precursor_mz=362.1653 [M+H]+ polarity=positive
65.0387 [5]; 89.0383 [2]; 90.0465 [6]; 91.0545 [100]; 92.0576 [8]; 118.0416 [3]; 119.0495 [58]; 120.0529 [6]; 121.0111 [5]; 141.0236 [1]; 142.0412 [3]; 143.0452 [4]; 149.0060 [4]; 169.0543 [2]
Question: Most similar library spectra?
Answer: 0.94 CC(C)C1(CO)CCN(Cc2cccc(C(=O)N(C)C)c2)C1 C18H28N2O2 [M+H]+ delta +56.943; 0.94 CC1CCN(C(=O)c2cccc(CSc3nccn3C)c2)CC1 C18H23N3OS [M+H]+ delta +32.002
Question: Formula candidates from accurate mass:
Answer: C17H23N5O2S (+2.2 ppm), C16H27NO6S (+5.9 ppm), C18H24N3O3P (+6.9 ppm), C10H24FN5O8 (-7.9 ppm), C14H25Cl2N7 (+8.8 ppm); 67 CHNOPSFCl formulas within 10 ppm
Question: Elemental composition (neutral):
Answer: C17H23N5O2S
Question: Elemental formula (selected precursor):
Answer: C17H24N5O2S+
Question: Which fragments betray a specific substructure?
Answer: 91.0545 = benzyl/tropylium
Question: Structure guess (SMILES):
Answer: CN(C)C(=O)c1cccc(CSc2nnc(N3CCOCC3)n2C)c1
Question: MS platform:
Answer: Bruker timsTOF Pro 2
Question: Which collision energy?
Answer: 60 eV
Question: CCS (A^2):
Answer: 178.8
